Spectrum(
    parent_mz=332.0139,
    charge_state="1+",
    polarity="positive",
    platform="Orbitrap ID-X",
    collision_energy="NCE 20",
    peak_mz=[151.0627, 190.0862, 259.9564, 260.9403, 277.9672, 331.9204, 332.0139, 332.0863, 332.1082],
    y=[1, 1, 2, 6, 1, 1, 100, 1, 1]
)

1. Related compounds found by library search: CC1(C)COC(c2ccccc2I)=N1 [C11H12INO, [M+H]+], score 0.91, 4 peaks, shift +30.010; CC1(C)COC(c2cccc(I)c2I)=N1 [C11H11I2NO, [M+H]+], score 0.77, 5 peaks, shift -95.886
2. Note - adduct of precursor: [M+H]+
3. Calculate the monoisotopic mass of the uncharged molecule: 331.0069
4. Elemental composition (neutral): C12H14INO2
5. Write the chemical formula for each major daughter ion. 260.9403 C8H6IO2+
6. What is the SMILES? COc1cccc(C2=NC(C)(C)CO2)c1I
